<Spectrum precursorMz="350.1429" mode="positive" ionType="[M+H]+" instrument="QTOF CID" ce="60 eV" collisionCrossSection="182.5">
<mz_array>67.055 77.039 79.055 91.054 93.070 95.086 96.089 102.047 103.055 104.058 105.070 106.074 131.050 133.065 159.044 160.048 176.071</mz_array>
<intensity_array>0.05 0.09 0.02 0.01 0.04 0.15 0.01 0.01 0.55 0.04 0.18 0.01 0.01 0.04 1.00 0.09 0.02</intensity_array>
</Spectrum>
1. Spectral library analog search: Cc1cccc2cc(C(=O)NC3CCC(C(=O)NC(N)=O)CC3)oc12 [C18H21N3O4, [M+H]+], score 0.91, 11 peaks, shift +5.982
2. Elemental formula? C18H23NO4S
3. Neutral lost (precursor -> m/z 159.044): C8H17NO2S
4. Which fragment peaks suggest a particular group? 77.039 = phenyl
5. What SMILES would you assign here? c1(C(=O)NCC2(S(C)(=O)=O)CCCCC2)cc2c(C)cccc2o1
